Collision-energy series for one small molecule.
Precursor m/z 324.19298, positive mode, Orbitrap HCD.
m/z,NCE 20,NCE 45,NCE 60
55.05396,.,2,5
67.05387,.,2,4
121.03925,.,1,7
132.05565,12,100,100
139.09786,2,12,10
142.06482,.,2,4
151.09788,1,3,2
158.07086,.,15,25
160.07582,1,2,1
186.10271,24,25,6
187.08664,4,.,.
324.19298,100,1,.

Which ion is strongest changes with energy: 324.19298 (C17H22N7+) at the low end, 132.05565 (C7H6N3+) at the high end.
ADDUCT	[M+H]+
FRAGMENTS	186.10271 C11H12N3+; 158.07086 C9H8N3+; 139.09786 C6H11N4+; 132.05565 C7H6N3+
FORMULA	C17H21N7
SMILES	CN(C)c1cc(NC2CCN(c3cc(C#N)ccn3)CC2)ncn1
